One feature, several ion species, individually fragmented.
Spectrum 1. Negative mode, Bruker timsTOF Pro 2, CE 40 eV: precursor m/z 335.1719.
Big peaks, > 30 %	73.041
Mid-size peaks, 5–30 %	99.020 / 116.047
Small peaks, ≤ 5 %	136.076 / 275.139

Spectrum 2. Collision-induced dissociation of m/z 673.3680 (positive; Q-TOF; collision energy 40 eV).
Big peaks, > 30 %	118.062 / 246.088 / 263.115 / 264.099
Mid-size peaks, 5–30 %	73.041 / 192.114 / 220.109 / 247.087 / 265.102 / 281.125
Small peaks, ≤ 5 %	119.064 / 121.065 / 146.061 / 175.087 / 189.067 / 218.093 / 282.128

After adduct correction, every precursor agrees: 336.1792 from 335.1719 as [M-H]-, 336.1804 from 673.3680 as [2M+H]+.
{"formula": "C16H24N4O4", "fragments": "from the [2M+H]+ precursor, 263.115 C12H15N4O3+, 246.088 C12H12N3O3+, 220.109 C11H14N3O2+, 118.062 C3H8N3O2+, 73.041 C2H5N2O+", "name": "2-{[({3-[(tert-butoxy)methyl]phenyl}methyl)carbamoyl]amino}propanediamide", "smiles": "CC(C)(C)OCc1cccc(CNC(=O)NC(C(N)=O)C(N)=O)c1"}
